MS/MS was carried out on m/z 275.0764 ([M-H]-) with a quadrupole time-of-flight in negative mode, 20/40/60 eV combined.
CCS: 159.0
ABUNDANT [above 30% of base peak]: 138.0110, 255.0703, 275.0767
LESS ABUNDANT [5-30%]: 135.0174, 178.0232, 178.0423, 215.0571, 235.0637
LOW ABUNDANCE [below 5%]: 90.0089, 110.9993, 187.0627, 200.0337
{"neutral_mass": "276.0834", "neutral_losses": "FH (hydrogen fluoride) to 255.0703", "formula": "C10H11F3N4O2", "groups": "amide, lactam, imidazole, trifluoromethyl", "smiles": "CN1CC(NC(=O)c2nc[nH]c2C(F)(F)F)CC1=O"}
